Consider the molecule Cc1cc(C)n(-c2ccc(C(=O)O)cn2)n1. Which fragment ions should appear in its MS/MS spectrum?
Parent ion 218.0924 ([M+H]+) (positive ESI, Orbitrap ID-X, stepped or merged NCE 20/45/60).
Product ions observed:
51.023|0.05 56.049|0.02 78.034|0.10[C5H4N+] 96.044|0.03[C5H6NO+] 112.039|0.03 130.065|0.03 131.061|0.04 144.081|0.03 149.071|0.06 174.055|0.14
175.063|0.04 218.092|1.00[C11H12N3O2+]
